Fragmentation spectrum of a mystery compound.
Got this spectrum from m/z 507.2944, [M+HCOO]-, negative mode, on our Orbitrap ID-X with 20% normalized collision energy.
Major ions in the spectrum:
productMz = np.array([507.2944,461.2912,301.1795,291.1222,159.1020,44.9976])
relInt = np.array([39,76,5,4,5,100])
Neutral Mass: 462.2981
Fragments: 461.2912 C27H41O6-; 301.1795 C19H25O3-; 159.1020 C8H15O3-
Formula: C27H42O6
Np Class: Terpenoids; Steroids
Name: Podecdysone B
Smiles: CC(C)(O)CCC(O)C(C)(O)C1CC=C2C3=C(CCC21C)C1(C)CC(O)C(O)CC1C(=O)C3
Reported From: Niedenzuella multiglandulosa
